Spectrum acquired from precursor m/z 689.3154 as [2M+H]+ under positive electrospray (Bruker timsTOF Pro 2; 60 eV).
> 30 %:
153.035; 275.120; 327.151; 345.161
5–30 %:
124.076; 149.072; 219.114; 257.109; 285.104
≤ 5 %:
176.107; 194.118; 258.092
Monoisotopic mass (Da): 344.1536
Which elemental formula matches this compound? C19H21FN2O3
Detected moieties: amide, methoxy, benzene ring, aryl fluoride
Inferred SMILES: COc1cc(C(=O)Nc2cc(NC(=O)C(C)C)ccc2C)ccc1F
Record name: 4-fluoro-3-methoxy-N-[2-methyl-5-(2-methylpropanamido)phenyl]benzamide
